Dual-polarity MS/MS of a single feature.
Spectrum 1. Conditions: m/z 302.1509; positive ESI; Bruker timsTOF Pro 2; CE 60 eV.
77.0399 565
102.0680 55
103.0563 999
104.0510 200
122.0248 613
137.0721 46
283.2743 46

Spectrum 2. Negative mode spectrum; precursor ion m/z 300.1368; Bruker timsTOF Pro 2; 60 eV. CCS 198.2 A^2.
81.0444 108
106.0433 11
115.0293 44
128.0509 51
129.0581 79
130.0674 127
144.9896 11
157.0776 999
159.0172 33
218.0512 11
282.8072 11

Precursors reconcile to 301.1436 from 302.1509 as [M+H]+, 301.1441 from 300.1368 as [M-H]-.
Formula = C16H19N3O3
Fragments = from the [M-H]- precursor, 157.0776 C10H9N2-, 128.0509 C9H6N-, 81.0444 C4H5N2-
Smiles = CCCN(CC(=O)O)C(=O)c1nn(-c2ccccc2)cc1C
Name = 2-[1-(4-methyl-1-phenyl-1H-pyrazol-3-yl)-N-propylformamido]acetic acid
